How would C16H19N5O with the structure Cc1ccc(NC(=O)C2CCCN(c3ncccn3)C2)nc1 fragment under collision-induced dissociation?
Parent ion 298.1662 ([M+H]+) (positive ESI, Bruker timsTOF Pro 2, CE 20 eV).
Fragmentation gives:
298.1669[46] <C16H20N5O+>
280.1560[4] <C16H18N5+>
190.0981[100] <C10H12N3O+>
162.1033[36] <C9H12N3+>
109.0765[8] <C6H9N2+>
